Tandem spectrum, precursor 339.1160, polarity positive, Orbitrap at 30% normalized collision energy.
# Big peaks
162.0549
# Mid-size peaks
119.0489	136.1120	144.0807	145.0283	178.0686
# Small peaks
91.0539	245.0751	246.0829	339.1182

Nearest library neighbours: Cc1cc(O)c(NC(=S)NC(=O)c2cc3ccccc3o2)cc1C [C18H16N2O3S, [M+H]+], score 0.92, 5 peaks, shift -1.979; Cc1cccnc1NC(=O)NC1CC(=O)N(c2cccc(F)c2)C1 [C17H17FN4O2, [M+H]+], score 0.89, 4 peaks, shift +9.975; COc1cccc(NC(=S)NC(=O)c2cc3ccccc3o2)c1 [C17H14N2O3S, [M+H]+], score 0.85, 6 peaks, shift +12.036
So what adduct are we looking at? [M+H]+
MolecularFormula: C19H18N2O2S
Annotate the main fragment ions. 162.0549 C9H8NO2+, 145.0283 C9H5O2+, 136.1120 C9H14N+
Any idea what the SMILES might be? CCc1cccc(C)c1NC(=S)NC(=O)c1cc2ccccc2o1
